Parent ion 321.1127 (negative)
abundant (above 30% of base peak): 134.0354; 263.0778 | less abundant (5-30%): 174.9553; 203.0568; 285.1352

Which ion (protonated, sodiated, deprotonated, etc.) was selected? [M+Cl]-. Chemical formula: C15H18N4O2. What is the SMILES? Cc1ccc(C(N)=O)cc1NC(=O)c1cnn(C(C)C)c1. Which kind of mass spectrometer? Orbitrap ID-X. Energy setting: stepped or merged NCE 20/60.
